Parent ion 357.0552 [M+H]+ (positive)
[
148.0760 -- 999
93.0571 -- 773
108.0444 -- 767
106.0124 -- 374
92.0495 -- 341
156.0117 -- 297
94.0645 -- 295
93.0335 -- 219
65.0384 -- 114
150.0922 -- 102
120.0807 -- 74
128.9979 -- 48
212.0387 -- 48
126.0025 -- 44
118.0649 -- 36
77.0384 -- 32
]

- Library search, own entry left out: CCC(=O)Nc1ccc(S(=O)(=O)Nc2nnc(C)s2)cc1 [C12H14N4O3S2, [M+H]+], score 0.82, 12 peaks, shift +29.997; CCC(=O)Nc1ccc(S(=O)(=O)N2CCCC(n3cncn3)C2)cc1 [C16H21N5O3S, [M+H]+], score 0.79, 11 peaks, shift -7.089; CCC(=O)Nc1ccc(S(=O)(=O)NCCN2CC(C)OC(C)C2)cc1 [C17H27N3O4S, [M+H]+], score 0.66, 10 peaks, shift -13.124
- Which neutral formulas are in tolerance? C13H19F2O3PS2 (-0.6 ppm), C12H15F3N2O3S2 (+0.9 ppm), C10H16ClF3O8 (-1.8 ppm), C12H10ClF5N4O (+4.5 ppm), C7H13ClF4N6O2S (+9.5 ppm); 149 CHNOPSFCl formulas within 10 ppm
- Best-fit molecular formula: C12H15F3N2O3S2
- Substructure-indicative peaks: 77.0384 = phenyl
- Candidate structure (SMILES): CCC(=O)Nc1ccc(S(=O)(=O)NCCSC(F)(F)F)cc1
- Name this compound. N-[4-({2-[(trifluoromethyl)sulfanyl]ethyl}sulfamoyl)phenyl]propanamide
- Which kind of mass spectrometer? Bruker timsTOF Pro 2
- Energy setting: 40 eV
- Collision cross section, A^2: 174.1
